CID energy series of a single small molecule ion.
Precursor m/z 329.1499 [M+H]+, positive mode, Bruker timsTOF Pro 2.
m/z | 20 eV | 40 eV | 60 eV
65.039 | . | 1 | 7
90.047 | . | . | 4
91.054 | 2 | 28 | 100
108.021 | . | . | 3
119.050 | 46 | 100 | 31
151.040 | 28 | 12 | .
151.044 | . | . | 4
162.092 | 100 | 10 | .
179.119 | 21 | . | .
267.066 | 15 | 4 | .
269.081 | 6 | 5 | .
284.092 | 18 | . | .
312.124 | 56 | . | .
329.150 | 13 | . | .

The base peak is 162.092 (C10H12NO+) when the collision energy is low and 91.054 (C7H7+) when it is high.
1. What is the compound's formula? C18H20N2O4
2. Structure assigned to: 2-{[3-(dimethylcarbamoyl)phenyl]methoxy}-3-methoxybenzamide
3. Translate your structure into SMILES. COc1cccc(C(N)=O)c1OCc1cccc(C(=O)N(C)C)c1
